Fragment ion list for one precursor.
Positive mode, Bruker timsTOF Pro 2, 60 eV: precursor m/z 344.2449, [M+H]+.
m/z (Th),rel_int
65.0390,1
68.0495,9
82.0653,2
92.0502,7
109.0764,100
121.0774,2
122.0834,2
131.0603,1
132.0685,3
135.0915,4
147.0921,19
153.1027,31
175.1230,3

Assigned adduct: [M+H]+. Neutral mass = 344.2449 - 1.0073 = 343.2376 Da.
Candidate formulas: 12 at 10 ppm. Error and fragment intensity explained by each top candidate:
C19H29N5O +1.2 ppm, 99%
C16H30FN5O2 -2.1 ppm, 87%
C17H34N3O2P -3.6 ppm, 87%
Of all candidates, C19H29N5O explains the product ions best (+1.2 ppm, RDBE 8).
What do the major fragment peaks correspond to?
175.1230 C11H15N2+, loss of C8H15N3O
153.1027 C8H13N2O+, loss of C11H17N3
147.0921 C9H11N2+, loss of C10H19N3O
135.0915 C8H11N2+, loss of C11H19N3O
132.0685 C8H8N2+, loss of C11H22N3O
109.0764 C6H9N2+, loss of C13H21N3O
92.0502 C6H6N+, loss of C13H24N4O
68.0495 C4H6N+, loss of C15H24N4O
Cleaved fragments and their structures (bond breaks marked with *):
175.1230 *Cc1cccnc1N1CCCCC1
153.1027 *Cc1c(C)nn(CCO)c1C
135.0915 *CCn1nc(C)c(C*)c1C
92.0502 *Cc1cccnc1*
Structure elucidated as C(O)Cn1nc(C)c(CNCc2cccnc2N2CCCCC2)c1C; its formula is C19H29N5O.
